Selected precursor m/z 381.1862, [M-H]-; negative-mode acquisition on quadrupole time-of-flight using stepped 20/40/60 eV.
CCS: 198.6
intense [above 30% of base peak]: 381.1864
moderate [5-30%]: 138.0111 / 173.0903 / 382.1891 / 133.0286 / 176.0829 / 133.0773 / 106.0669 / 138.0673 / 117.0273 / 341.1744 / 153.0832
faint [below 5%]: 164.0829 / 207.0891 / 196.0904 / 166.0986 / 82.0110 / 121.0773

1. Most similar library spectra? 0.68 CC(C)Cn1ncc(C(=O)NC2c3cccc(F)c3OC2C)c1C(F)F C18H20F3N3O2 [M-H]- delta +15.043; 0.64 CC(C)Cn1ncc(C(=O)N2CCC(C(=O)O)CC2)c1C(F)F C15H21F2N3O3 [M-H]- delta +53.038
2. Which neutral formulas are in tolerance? C19H28ClFN4O (-0.2 ppm), C17H24F2N6O2 (+1.6 ppm), C16H26N6O5 (-7.8 ppm), C18H29F3O5 (-8.5 ppm), C16H32ClFN4OS (-9.1 ppm); 67 CHNOPSFCl formulas within 10 ppm
3. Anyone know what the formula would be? C17H24F2N6O2
4. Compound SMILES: COCc1nc2n(n1)CC(NC(=O)c1cnn(CC(C)C)c1C(F)F)CC2
